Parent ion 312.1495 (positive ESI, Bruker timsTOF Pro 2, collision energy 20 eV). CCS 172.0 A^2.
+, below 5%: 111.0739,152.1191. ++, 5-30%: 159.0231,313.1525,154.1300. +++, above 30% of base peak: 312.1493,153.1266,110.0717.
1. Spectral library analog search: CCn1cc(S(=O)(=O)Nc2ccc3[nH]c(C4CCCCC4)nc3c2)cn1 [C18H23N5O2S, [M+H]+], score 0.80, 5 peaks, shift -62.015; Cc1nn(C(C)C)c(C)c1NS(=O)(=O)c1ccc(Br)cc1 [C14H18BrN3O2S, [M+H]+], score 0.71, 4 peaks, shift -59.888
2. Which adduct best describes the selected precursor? [M+H]+
3. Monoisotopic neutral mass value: 311.1416
4. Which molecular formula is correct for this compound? C13H21N5O2S
5. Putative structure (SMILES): CCn1cc(S(=O)(=O)Nc2n[nH]c(C)c2CC(C)C)cn1
